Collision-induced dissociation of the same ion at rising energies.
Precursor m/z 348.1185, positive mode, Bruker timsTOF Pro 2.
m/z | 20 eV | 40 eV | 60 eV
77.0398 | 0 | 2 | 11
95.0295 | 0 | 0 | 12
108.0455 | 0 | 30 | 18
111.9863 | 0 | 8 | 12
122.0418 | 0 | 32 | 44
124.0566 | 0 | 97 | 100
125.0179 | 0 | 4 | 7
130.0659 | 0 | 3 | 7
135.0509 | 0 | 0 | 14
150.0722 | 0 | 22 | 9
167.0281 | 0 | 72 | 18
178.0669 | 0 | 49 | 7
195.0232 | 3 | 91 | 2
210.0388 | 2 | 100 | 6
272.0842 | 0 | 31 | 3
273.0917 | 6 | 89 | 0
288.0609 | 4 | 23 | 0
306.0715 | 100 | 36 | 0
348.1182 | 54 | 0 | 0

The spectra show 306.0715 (C14H13FN3O2S+) as the strongest signal at low energy, with 124.0566 (C7H7FN+) taking its place at high energy.
Which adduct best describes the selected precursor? [M+H]+. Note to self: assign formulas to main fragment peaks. 306.0715 C14H13FN3O2S+; 288.0609 C14H11FN3OS+; 272.0842 C14H14N3OS+; 210.0388 C10H9FNOS+; 178.0669 C10H9FNO+; 150.0722 C9H9FN+; 124.0566 C7H7FN+; 95.0295 C6H4F+. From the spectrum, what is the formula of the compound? C17H18FN3O2S. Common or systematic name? 2-{[1-(2-fluorophenyl)-2-oxopyrrolidin-3-yl]sulfanyl}-1-(propan-2-yl)-1,4-dihydropyrimidin-4-one. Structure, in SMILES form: CC(C)n1ccc(=O)nc1SC1CCN(c2ccccc2F)C1=O.
